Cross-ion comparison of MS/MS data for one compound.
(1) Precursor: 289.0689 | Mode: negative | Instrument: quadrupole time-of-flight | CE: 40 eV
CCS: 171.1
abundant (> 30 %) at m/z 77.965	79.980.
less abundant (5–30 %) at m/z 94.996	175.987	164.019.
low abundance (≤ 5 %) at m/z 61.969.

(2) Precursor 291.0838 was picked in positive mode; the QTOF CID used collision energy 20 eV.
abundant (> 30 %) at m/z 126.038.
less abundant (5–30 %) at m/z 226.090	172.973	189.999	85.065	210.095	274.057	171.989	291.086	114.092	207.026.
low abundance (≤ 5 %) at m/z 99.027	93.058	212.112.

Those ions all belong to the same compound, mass 290.0762 from 289.0689 as [M-H]-; 290.0765 from 291.0838 as [M+H]+.
FORMULA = C11H18N2O3S2
FRAGMENTS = from the [M+H]+ precursor, 210.095 C11H16NOS+, 189.999 C6H8NO2S2+, 172.973 C6H5O2S2+, 126.038 C6H8NS+, 85.065 C5H9O+
SMILES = CC(C)CC(=O)NCCc1ccc(S(N)(=O)=O)s1
